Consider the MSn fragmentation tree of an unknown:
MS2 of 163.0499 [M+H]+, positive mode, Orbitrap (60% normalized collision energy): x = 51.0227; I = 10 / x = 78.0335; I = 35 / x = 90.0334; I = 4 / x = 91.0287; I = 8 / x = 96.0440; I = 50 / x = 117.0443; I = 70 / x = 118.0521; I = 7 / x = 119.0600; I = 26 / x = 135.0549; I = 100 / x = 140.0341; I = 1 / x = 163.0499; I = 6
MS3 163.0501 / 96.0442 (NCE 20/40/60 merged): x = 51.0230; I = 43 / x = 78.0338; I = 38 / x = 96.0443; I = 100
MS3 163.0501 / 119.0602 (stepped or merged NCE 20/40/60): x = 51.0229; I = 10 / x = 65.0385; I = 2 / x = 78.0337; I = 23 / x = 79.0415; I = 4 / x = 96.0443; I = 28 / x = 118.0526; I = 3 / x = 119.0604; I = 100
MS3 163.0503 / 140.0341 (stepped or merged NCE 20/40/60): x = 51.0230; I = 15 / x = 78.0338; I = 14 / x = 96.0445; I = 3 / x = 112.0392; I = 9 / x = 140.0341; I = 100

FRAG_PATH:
C8H7N2O2+, minus CO2 gives C7H7N2+
formula: C8H6N2O2
smiles: O=C(O)c1ccc2nccn2c1
